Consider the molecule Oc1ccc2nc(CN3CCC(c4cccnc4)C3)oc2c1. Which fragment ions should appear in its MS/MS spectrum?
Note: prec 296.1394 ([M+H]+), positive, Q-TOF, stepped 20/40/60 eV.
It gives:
117.0579 24 C8H7N+
130.0657 29 C9H8N+
132.0811 17 C9H10N+
148.0399 37 C8H6NO2+
149.1078 28 C9H13N2+
161.1078 100 C10H13N2+
296.1401 32 C17H18N3O2+
CCS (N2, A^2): 173.6
